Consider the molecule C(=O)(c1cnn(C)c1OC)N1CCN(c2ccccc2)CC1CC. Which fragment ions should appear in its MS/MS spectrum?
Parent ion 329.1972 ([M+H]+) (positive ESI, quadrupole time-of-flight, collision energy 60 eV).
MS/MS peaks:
moz: 124.027 | height: 100 / moz: 139.051 | height: 49 / moz: 123.019 | height: 23 / moz: 68.998 | height: 5 / moz: 68.038 | height: 4 / moz: 96.032 | height: 3 / moz: 96.009 | height: 2
